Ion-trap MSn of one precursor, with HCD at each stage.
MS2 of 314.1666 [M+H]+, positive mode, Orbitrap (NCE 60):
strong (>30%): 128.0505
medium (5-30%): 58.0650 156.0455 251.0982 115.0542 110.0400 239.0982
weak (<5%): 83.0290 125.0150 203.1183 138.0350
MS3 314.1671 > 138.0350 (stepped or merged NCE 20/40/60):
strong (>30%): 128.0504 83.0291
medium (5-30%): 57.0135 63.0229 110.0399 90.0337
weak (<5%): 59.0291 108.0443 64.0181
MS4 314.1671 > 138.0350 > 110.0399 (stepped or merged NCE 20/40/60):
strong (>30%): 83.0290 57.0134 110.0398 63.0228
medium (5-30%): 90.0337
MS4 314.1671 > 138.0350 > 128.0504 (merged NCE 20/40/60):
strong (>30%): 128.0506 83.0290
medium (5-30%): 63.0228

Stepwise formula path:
C18H21FN3O+ -(C11H16N2)-> C7H5FNO+ -(CO)-> C6H5FN+
FORMULA	C18H20FN3O
SMILES	C1Cc2c(cccc2NC(=O)c2ccc(F)c(C)n2)CN1CC
